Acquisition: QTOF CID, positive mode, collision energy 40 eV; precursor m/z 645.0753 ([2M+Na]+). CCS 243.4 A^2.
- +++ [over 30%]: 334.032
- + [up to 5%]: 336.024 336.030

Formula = C14H11F2NO3S
Fragments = 334.032 C14H11F2NNaO3S+
